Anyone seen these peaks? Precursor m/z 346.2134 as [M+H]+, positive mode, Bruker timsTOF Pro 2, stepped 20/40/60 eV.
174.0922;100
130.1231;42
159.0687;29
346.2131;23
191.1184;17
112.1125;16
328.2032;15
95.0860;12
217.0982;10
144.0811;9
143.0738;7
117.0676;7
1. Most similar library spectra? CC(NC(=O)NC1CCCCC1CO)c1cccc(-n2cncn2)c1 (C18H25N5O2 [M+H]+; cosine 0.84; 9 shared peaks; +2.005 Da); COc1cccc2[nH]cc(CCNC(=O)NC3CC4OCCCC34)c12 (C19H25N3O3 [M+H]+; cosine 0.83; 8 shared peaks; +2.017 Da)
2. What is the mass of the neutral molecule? 345.2052
3. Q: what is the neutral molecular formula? C19H27N3O3
4. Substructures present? alcohol, methoxy, urea, benzene ring, indole
5. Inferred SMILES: COc1cccc2[nH]cc(CCNC(=O)NCC3CCCCC3O)c12
6. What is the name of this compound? 1-{[(1R,2S)-2-hydroxycyclohexyl]methyl}-3-[2-(4-methoxy-1H-indol-3-yl)ethyl]urea
